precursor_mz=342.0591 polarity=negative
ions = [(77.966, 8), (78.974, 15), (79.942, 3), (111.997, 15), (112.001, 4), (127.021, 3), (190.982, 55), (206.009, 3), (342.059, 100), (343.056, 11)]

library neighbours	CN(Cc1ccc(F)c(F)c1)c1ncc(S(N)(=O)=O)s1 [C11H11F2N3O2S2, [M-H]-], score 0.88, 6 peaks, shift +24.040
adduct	[M-H]-
candidate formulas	C12H17Cl2F2N3O2 (-0.6 ppm), C13H17N3O4S2 (+1.0 ppm), C9H18Cl2F3N3O3 (-3.9 ppm), C12H22ClNO4S2 (-4.4 ppm), C17H9N7S (+6.9 ppm); 96 CHNOPSFCl formulas within 10 ppm
formula	C13H17N3O4S2
smiles	COc1ccc(CN(C)c2ncc(S(N)(=O)=O)s2)c(OC)c1
name	2-{[(2,4-dimethoxyphenyl)methyl](methyl)amino}-1,3-thiazole-5-sulfonamide
instrument	Bruker timsTOF Pro 2
collision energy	20/40/60 eV combined
ccs	183.2
